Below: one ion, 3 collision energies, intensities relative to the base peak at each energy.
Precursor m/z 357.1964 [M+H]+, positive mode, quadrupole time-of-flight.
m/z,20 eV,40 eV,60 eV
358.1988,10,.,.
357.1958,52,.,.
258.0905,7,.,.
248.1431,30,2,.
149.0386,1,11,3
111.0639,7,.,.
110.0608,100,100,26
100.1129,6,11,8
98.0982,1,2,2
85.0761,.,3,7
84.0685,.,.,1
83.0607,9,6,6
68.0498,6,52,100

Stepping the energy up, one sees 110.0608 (C6H8NO+) lose its lead to 68.0498 (C4H6N+).
Which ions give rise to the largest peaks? 248.1431 C10H22N3O2S+; 110.0608 C6H8NO+; 100.1129 C6H14N+; 68.0498 C4H6N+
Q: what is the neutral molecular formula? C16H28N4O3S
Substance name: 1-[(3,5-dimethyl-1,2-oxazol-4-yl)methyl]-4-[(3-methylpiperidin-1-yl)sulfonyl]piperazine
Structure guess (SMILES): Cc1noc(C)c1CN1CCN(S(=O)(=O)N2CCCC(C)C2)CC1
